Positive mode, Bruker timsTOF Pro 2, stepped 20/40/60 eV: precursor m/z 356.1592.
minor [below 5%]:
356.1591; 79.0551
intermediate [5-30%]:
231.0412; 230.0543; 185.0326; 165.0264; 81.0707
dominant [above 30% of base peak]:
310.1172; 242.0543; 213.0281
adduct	[M+H]+
neutral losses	C2H6O (ethanol) to 310.1172
formula	C17H20F3N3O2
smiles	CCOC1(C)CCN(C(=O)c2cccn3cc(C(F)(F)F)nc23)CC1
